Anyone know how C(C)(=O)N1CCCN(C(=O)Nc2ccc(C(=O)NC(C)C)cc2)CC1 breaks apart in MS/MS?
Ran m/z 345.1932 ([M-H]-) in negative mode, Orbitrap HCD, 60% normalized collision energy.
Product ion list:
41.998[31] = CNO-
58.029[85] = C2H4NO-
68.050[9] = C4H6N-
70.066[100] = C4H8N-
92.050[73] = C6H6N-
118.029[23] = C7H4NO-
